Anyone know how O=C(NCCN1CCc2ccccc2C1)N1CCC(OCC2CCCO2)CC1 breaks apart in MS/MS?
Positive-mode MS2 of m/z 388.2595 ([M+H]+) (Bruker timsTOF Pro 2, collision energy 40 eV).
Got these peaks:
strong (>30%): 99.0560 [C4H7N2O+] 203.1186 [C12H15N2O+] 255.1710 [C13H23N2O3+]
medium (5-30%): 84.0815 [C5H10N+] 119.0862 [C9H11+] 153.1027 [C8H13N2O+] 186.1496 [C10H20NO2+]
weak (<5%): 125.0715 [C6H9N2O+] 160.1129 [C11H14N+]
Collision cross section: 198.9
